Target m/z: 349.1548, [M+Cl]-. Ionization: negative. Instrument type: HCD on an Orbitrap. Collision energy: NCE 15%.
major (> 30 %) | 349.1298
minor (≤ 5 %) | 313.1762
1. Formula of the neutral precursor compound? C16H22N6O
2. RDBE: 9
3. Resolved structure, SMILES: Cc1ccccc1NC(=O)Nc1cnc(N(C)C)nc1N(C)C
